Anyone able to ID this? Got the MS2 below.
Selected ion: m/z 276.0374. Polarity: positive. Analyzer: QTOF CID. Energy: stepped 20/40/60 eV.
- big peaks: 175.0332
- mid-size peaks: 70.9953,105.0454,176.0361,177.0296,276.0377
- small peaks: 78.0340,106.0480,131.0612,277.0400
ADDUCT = [M+H]+
FORMULA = C11H9N5S2
SMILES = n1ccccc1-c1nc(CNc2nncs2)cs1
